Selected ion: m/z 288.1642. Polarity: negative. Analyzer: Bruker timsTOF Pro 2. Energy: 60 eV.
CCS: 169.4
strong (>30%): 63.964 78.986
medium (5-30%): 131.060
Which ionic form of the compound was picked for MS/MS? [M-H]-. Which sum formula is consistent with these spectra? C14H27NO3S. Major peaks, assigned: 78.986 CH3O2S-; 63.964 O2S-. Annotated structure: CCC(CC)(CC)NC(=O)CS(=O)(=O)C1CCCC1. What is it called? 2-(cyclopentanesulfonyl)-N-(3-ethylpentan-3-yl)acetamide.
